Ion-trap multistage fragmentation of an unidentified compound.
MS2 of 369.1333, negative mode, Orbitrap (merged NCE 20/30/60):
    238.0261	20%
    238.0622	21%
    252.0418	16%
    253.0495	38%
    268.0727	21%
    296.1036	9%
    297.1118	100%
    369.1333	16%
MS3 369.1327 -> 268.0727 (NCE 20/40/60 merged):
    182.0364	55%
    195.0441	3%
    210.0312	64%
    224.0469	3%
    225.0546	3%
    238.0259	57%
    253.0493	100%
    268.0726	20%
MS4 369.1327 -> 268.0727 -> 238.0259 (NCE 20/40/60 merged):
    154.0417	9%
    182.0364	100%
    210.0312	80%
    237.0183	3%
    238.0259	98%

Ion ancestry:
C21H21O6- -(C5H9O2)-> C16H12O4- -(C2H6)-> C14H6O4-
Adduct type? [M-H]-
Give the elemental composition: C21H22O6
Q: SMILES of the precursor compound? c1c(C(=O)O)c2cc(OCC)c(OC)cc2c2c(OCC)c(OC)ccc12
